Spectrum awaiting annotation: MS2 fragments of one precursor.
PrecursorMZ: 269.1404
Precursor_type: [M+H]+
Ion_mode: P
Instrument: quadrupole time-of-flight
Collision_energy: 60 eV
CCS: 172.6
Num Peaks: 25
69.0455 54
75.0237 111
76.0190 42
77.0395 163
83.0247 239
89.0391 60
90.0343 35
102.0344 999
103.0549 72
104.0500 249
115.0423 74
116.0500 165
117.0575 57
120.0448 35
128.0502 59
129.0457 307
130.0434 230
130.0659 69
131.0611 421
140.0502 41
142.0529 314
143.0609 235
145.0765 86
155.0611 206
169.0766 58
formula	C15H16N4O
name	4-[3-(3-methyl-1,2,4-oxadiazol-5-yl)piperidin-1-yl]benzonitrile
smiles	c1cc(C#N)ccc1N1CCCC(c2nc(C)no2)C1
